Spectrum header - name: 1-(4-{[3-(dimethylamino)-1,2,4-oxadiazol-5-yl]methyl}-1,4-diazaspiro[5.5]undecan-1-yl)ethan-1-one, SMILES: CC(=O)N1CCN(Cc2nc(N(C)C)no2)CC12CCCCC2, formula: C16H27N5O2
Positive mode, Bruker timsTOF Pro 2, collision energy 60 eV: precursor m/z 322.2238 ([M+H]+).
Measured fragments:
s [over 30%]: 86.060 [C4H8NO+]. m [5 to 30%]: 67.054 [C5H7+] / 93.070 [C7H9+] / 95.086 [C7H11+] / 124.112 [C8H14N+]. w [up to 5%]: 71.060 [C3H7N2+] / 77.038 [C6H5+] / 91.054 [C7H7+] / 96.081 [C6H10N+].
CCS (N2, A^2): 179.5
